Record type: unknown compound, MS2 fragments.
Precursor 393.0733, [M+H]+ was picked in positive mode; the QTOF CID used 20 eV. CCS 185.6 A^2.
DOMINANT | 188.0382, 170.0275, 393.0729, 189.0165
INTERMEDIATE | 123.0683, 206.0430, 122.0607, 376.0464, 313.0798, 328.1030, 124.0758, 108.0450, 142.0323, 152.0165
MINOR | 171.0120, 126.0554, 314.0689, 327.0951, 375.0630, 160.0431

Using [M+H]+, the arithmetic 393.0733 - 1.0073 gives 392.0660 Da for M.
Taking C15H15F3N2O5S from the 219 candidates at 10 ppm (+1.6 ppm error, RDBE 8).
Fragment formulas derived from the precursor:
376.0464 C15H13F3NO5S+, loss of ammonia (H3N)
327.0951 C15H14F3N2O3+, loss of H2O2S
313.0798 C14H12F3N2O3+, loss of CH4O2S
170.0275 C7H8NO2S+, loss of C8H8F3NO3
142.0323 C6H8NOS+, loss of C9H8F3NO4
124.0758 C7H10NO+, loss of C8H6F3NO4S
123.0683 C7H9NO+, loss of C8H7F3NO4S
Substructures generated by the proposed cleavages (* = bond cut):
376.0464 *C(=O)C1CCS(=O)(=O)C12CN(C(=O)c1ccc(C(F)(F)F)c(O)c1)C2
327.0951 *CCC(C(N)=O)C1(*)CN(C(=O)c2ccc(C(F)(F)F)c(O)c2)C1
313.0798 *CC(C(N)=O)C1(*)CN(C(=O)c2ccc(C(F)(F)F)c(O)c2)C1
Compound: NC(=O)C1CCS(=O)(=O)C12CN(C(=O)c1ccc(C(F)(F)F)c(O)c1)C2; Formula: C15H15F3N2O5S
